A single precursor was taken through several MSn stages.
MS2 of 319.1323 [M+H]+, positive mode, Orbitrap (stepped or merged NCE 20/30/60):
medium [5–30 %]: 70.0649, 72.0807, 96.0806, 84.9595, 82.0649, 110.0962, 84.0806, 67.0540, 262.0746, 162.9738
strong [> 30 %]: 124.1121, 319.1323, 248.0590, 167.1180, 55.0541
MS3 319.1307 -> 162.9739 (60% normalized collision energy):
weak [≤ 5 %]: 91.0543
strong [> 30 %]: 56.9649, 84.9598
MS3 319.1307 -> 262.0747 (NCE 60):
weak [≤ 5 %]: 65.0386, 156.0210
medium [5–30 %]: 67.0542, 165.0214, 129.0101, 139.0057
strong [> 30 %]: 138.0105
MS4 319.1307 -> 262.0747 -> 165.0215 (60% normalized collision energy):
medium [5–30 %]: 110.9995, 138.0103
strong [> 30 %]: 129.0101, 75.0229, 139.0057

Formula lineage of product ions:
C16H20ClN4O+ -(C3H7N)-> C13H13ClN3O+
So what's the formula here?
C16H19ClN4O
Structure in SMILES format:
Clc1cccc(-c2nnc(NC3CCN(C4CC4)CC3)o2)c1
